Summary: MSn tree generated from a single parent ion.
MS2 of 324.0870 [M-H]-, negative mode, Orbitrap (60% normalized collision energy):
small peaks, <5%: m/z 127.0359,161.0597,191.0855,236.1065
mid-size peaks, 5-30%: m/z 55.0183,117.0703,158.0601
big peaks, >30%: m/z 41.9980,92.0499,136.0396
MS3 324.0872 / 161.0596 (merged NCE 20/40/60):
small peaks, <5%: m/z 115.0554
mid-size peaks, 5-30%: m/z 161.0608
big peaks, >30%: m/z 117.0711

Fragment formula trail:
C18H14NO5-, minus C8H5NO3 gives C10H9O2-
{"formula": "C18H15NO5", "smiles": "c1cccc2c1C(=O)OC(C)(C(=O)Nc1ccccc1C(=O)O)C2"}
